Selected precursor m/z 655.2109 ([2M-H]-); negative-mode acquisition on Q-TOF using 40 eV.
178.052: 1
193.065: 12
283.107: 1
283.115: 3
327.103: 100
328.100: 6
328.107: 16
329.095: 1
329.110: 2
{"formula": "C14H20N2O5S", "smiles": "CC1(C)CN(S(=O)(=O)NCc2ccc(C(=O)O)cc2)CCO1"}
